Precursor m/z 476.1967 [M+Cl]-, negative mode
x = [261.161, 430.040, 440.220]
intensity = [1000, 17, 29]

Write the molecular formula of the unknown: C24H31N3O5
Best-matching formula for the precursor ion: C24H31ClN3O5-
Q: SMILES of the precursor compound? COc1cccc(CNC(=O)C2(C)CCCN(C(=O)Nc3cc(OC)cc(OC)c3)C2)c1
What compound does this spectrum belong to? N1-(3,5-DIMETHOXYPHENYL)-N3-[(3-METHOXYPHENYL)METHYL]-3-METHYLPIPERIDINE-1,3-DICARBOXAMIDE
Which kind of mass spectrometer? Orbitrap ID-X
Collision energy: NCE 30
